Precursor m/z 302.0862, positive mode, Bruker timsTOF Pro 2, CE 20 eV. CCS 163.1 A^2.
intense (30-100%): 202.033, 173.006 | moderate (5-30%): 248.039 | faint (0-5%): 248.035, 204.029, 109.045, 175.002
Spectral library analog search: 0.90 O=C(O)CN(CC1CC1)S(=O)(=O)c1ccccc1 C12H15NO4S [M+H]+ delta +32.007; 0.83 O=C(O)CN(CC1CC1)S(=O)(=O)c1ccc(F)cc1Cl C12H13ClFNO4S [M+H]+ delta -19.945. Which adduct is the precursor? [M+H]+. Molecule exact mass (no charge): 301.0784. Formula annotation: C13H16FNO4S. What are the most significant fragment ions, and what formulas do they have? 248.039 C9H11FNO4S+; 202.033 C8H9FNO2S+; 173.006 C7H6FO2S+; 109.045 C7H6F+. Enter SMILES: Cc1ccc(F)cc1S(=O)(=O)N(CC(=O)O)CC1CC1.
